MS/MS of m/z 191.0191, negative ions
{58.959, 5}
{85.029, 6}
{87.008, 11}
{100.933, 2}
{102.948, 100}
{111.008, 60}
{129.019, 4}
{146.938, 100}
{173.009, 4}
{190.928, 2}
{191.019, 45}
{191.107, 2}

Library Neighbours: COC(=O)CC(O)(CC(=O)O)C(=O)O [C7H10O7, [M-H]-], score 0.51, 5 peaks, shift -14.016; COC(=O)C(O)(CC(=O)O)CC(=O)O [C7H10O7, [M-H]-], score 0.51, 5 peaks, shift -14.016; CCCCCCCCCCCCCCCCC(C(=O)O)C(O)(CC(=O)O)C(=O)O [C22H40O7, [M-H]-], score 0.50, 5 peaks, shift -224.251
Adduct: [M-H]-
Neutral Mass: 192.0270
Formula: C6H8O7
Instrument: Orbitrap ID-X
Collision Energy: NCE 15
